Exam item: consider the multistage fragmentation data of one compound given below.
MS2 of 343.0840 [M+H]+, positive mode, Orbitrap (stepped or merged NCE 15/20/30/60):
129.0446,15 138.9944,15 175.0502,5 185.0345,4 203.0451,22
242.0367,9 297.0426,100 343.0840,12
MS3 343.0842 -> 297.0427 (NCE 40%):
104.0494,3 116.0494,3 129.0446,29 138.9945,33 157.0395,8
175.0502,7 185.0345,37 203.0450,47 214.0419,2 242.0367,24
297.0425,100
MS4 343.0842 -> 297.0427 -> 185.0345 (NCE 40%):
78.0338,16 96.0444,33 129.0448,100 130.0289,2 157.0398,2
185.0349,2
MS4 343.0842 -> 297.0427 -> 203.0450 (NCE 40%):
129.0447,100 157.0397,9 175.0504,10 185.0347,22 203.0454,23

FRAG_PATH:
C18H16ClN2O3+ -(C2H6O)-> C16H10ClN2O2+ -(C6H5Cl)-> C10H5N2O2+
{"formula": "C18H15ClN2O3", "name": "ethyl 2-amino-3-(4-chlorobenzoyl)-1-indolizinecarboxylate", "smiles": "CCOC(=O)c1c(N)c(C(=O)c2ccc(Cl)cc2)n2ccccc12"}
